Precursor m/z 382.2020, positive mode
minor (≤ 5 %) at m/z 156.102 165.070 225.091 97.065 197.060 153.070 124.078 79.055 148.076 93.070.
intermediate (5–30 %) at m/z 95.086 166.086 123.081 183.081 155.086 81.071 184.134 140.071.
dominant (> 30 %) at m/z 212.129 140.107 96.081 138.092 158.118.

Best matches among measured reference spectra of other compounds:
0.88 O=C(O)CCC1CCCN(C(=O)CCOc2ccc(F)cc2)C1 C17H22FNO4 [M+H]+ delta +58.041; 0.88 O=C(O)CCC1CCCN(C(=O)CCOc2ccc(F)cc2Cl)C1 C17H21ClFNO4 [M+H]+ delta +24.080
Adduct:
[M+H]+
Which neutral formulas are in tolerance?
C23H27NO4 (+1.9 ppm), C18H28ClN5O2 (+4.1 ppm), C13H26ClF2N9 (-5.4 ppm); 55 CHNOPSFCl formulas within 10 ppm
Proposed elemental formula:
C23H27NO4
For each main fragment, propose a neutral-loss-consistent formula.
212.129 C11H18NO3+, 158.118 C8H16NO2+, 140.107 C8H14NO+, 138.092 C8H12NO+, 96.081 C6H10N+
Structure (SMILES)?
C(CC1CCCN(C(=O)CCOc2ccccc2-c2ccccc2)C1)C(=O)O
MS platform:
Bruker timsTOF Pro 2
Energy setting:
40 eV
Collision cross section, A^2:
190.3
